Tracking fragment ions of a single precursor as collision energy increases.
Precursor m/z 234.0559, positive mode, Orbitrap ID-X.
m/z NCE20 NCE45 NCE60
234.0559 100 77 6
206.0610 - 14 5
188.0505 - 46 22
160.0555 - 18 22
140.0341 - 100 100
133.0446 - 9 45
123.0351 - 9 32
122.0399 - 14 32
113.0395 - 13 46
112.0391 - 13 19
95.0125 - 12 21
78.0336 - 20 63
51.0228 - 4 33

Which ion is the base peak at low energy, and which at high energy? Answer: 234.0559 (C12H9FNO3+) and 140.0341 (C6H6NO3+), respectively.
Name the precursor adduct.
[M+H]+
MS2 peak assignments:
206.0610 C11H9FNO2+, 188.0505 C11H7FNO+, 160.0555 C10H7FN+, 140.0341 C6H6NO3+, 112.0391 C5H6NO2+, 78.0336 C5H4N+
Molecular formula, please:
C12H8FNO3
Connectivity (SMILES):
O=C(O)c1ccc(=O)n(-c2cccc(F)c2)c1
